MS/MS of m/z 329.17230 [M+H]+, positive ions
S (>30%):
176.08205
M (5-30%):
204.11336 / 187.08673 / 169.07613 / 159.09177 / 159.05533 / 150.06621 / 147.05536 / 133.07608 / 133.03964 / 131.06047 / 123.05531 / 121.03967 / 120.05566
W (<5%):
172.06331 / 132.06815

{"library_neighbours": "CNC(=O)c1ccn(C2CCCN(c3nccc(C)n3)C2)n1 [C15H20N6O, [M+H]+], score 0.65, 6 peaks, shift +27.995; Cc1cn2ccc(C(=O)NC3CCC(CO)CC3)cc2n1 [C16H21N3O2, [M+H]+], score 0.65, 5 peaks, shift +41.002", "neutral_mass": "328.1648", "formula": "C16H20N6O2", "smiles": "CNC(=O)c1ccn(C2CCCN(c3ccncc3C(N)=O)C2)n1", "instrument": "Orbitrap ID-X", "collision_energy": "NCE 60%"}
